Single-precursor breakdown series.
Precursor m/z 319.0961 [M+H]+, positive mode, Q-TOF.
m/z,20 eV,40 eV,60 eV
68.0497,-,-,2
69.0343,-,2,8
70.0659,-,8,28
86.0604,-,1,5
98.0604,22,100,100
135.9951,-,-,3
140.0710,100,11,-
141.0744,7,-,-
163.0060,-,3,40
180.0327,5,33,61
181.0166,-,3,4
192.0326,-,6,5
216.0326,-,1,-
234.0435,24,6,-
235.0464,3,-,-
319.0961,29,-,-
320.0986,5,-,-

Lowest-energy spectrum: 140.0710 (C7H10NO2+) on top. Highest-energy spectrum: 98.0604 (C5H8NO+) on top.
{"fragments": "234.0435 C11H9ClN3O+, 180.0327 C8H7ClN3+, 163.0060 C8H4ClN2+, 140.0710 C7H10NO2+, 98.0604 C5H8NO+, 70.0659 C4H8N+", "formula": "C15H15ClN4O2", "smiles": "O=C(CCN1CCCC1=O)Nc1ccc2cc(Cl)cnc2n1", "name": "N-(6-chloro-1,8-naphthyridin-2-yl)-3-(2-oxopyrrolidin-1-yl)propanamide"}
